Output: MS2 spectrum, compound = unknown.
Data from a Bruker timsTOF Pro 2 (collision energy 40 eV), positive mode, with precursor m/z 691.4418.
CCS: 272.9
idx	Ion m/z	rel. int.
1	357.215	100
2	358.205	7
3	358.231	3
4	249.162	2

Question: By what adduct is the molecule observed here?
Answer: [2M+Na]+
Question: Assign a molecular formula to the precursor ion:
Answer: C38H60N4NaO6+
Question: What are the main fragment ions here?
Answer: 357.215 C19H30N2NaO3+
Question: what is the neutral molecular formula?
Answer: C19H30N2O3
Question: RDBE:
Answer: 6
Question: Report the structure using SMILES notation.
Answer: CCC1CN(C(=O)C(C)c2cc(C)oc2C)CC1N1CCOCC1
